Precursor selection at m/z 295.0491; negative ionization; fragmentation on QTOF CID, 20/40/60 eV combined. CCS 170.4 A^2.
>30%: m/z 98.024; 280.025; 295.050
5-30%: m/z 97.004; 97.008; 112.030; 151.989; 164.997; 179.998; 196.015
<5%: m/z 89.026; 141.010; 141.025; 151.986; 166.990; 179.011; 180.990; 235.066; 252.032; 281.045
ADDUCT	[M-H]-
NEUTRAL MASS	296.0564
FORMULA	C13H13ClN2O4
NEUTRAL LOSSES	CH3 (a methyl radical) to 280.025
SMILES	COc1cc(Cl)ccc1CNC(=O)c1cc(=O)n(C)o1
